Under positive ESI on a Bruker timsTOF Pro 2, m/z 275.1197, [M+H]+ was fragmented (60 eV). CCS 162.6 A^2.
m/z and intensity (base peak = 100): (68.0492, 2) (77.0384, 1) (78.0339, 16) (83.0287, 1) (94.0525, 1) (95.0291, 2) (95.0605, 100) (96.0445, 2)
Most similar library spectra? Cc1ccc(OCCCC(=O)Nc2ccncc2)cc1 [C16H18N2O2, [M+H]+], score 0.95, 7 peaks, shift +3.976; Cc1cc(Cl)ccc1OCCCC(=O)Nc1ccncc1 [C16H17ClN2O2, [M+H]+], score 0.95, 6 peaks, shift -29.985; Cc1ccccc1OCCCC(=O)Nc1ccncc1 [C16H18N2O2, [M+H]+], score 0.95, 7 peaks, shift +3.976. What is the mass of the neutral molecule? 274.1118. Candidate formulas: C16H19O2P (+0.6 ppm), C15H15FN2O2 (+2.4 ppm), C14H20ClFO2 (-4.2 ppm), C8H12F2N8O (+8.1 ppm); 25 CHNOPSFCl formulas within 10 ppm. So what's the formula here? C15H15FN2O2. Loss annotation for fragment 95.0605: C10H9FO2. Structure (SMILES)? O=C(CCCOc1ccccc1F)Nc1ccncc1. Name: 4-(2-fluorophenoxy)-N-(pyridin-4-yl)butanamide.
